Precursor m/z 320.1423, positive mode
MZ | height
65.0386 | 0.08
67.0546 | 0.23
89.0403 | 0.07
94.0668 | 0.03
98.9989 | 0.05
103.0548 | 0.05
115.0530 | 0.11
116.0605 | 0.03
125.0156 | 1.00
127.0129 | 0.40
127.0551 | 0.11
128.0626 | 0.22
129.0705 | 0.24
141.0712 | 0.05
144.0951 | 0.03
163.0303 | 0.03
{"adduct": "[M+H-NH3]+", "candidate_formulas": "C18H25ClN2O2 (+3.3 ppm), C17H25N2O3P (+3.8 ppm), C14H29N2O3PS (-6.2 ppm), C12H24N4O7 (-8.7 ppm); 42 CHNOPSFCl formulas within 10 ppm", "formula": "C18H25ClN2O2", "groups": "amide, primary amine, benzene ring, aryl chloride", "smiles": "C1CC(N)CC1C(=O)NCC1(c2ccccc2Cl)CCOCC1", "name": "3-amino-N-{[4-(2-chlorophenyl)oxan-4-yl]methyl}cyclopentane-1-carboxamide", "instrument": "Bruker timsTOF Pro 2", "collision_energy": "60 eV", "ccs": "171.3"}
